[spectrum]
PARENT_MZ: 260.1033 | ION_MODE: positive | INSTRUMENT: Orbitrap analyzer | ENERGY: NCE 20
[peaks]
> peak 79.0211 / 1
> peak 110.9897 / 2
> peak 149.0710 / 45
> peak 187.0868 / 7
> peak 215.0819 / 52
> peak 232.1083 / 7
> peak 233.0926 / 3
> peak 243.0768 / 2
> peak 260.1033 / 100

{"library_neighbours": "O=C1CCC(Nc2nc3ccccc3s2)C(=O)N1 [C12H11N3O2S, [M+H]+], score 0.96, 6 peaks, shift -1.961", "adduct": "[M+H]+", "candidate_formulas": "C13H13N3O3 (+1.3 ppm), C6H19ClN5O2P (-1.8 ppm), C10H14FN3O4 (-3.1 ppm), C9H17F3NO2P (+4.3 ppm), C8H14ClN7O (+4.6 ppm); 10 CHNOPSFCl formulas within 5 ppm", "formula": "C13H13N3O3", "fragments": "232.1083 C12H14N3O2+, 215.0819 C12H11N2O2+, 187.0868 C11H11N2O+, 149.0710 C8H9N2O+", "neutral_losses": "CO (carbon monoxide) to 232.1083; CH3NO (formamide (or NH3 + CO)) to 215.0819", "groups": "imide; benzene ring", "smiles": "Cc1ccc2oc(NC3CCC(=O)NC3=O)nc2c1"}
